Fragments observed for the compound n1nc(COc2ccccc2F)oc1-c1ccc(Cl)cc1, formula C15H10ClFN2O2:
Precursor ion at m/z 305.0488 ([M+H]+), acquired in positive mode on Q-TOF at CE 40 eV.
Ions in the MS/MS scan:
High, 30-100%: [138.995; 137.016; 152.014; 194.025]
Mid, 5-30%: [111.000; 102.047; 101.039; 125.003]
Low, 0-5%: [151.019; 103.054; 159.056]
